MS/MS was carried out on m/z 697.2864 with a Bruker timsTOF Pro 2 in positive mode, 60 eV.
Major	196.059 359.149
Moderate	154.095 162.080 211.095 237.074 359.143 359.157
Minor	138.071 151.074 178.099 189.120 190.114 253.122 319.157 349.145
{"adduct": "[2M+H]+", "formula": "C17H18F2N4O2", "precursor_ion": "C34H37F4N8O4+", "fragments": "138.071 C8H9FN+", "groups": "amide; lactam; benzene ring; pyrazole; aryl fluoride", "smiles": "CC(C)c1[nH]ncc1C(=O)NC1CC(=O)N(c2c(F)cccc2F)C1"}
